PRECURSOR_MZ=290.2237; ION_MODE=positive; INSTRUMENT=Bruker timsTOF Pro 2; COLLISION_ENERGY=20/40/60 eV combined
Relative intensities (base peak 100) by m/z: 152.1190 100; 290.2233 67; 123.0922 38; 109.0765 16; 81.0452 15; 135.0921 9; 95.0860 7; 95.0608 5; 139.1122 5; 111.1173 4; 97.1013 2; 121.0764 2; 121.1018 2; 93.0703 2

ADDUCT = [M+H]+
FORMULA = C17H27N3O
GROUPS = amide, pyrazole
SMILES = n1cc2c([nH]1)CC(C)CN(C(=O)CC1CCCCC1C)C2
NAME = 1-{7-methyl-1H,4H,5H,6H,7H,8H-pyrazolo[4,3-c]azepin-5-yl}-2-(2-methylcyclohexyl)ethan-1-one
